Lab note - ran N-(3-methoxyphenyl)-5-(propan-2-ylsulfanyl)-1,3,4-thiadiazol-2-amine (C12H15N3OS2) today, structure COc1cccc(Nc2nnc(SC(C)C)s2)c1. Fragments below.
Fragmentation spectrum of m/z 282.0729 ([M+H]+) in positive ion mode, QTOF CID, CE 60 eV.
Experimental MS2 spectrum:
77.0392 -- 98 "C6H5+"; 92.0263 -- 35; 93.0578 -- 62 "C6H7N+"; 94.0654 -- 97 "C6H8N+"; 118.0527 -- 41; 148.0634 -- 42; 166.0197 -- 100; 181.0434 -- 75
